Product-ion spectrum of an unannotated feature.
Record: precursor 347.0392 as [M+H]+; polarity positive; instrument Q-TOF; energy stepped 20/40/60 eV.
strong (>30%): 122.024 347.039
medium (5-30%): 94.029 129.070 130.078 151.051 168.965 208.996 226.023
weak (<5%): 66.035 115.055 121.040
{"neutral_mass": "346.0317", "precursor_ion": "C16H16BrN2O2+", "fragments": "226.023 C10H13BrN+; 208.996 C10H10Br+; 168.965 C7H6Br+; 151.051 C7H7N2O2+; 130.078 C10H10+; 129.070 C10H9+; 122.024 C6H4NO2+; 94.029 C5H4NO+", "formula": "C16H15BrN2O2", "groups": "amide, phenol, benzene ring, pyridine, aryl bromide", "smiles": "O=C(c1cccnc1O)N1CC(Cc2ccc(Br)cc2)C1"}
